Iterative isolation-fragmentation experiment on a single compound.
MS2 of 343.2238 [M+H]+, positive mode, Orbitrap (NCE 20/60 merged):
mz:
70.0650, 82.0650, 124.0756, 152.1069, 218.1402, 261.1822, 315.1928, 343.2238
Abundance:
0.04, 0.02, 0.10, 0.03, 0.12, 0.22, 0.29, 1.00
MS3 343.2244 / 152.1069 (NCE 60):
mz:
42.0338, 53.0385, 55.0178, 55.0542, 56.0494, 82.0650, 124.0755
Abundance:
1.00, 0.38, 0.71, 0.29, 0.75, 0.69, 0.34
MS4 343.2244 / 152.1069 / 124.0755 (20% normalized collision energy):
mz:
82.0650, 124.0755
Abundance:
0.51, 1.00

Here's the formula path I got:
C18H27N6O+, minus C9H13N5 gives C9H14NO+, minus C2H4 gives C7H10NO+
1. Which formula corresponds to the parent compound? C18H26N6O
2. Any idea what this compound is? 1-CYCLOBUTANECARBONYL-4-{3-METHYL-5-PROPYL-[1,2,4]TRIAZOLO[4,3-A]PYRIMIDIN-7-YL}PIPERAZINE
3. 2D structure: CCCc1cc(N2CCN(C(=O)C3CCC3)CC2)nc2nnc(C)n12
